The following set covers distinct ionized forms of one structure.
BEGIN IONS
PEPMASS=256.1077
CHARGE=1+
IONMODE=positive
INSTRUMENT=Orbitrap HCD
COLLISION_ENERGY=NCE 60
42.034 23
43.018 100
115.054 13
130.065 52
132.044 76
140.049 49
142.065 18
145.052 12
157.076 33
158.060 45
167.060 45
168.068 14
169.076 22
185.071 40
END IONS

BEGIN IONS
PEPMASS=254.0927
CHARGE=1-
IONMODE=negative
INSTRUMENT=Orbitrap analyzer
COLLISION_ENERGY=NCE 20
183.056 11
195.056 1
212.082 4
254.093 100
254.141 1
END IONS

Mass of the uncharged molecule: 255.1004 from 256.1077 as [M+H]+; 255.1000 from 254.0927 as [M-H]-.
{"formula": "C14H13N3O2", "fragments": "from the [M-H]- precursor, 212.082 C12H10N3O-, 183.056 C11H7N2O-", "smiles": "C(C)(=O)N1CC(C#N)C2(C1)C(=O)Nc1ccccc12"}
